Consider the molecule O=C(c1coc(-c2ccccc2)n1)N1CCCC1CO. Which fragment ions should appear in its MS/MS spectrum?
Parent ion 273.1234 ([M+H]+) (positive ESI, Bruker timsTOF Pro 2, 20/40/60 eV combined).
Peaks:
273.123 66
255.113 42
201.066 3
190.051 8
172.040 63
144.045 28
116.050 100
89.039 31
84.081 31
CCS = 162.8
